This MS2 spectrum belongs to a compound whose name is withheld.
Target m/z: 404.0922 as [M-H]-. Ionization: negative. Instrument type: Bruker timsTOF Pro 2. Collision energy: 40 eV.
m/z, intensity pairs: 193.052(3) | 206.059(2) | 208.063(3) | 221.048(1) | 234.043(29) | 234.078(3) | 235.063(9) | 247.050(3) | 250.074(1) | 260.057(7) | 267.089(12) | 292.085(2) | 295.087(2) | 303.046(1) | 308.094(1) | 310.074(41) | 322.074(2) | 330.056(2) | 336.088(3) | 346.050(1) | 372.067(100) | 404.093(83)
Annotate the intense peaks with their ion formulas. 372.067 C20H11ClN5O-, 310.074 C18H8N5O-, 234.043 C12H4N5O-
m/z 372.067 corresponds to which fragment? C20H11ClN5O-
Molecular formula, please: C21H16ClN5O2
Connectivity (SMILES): c1cccc2nc3c(C#N)c(NC(=O)c4ccccc4Cl)n(CCOC)c3nc12
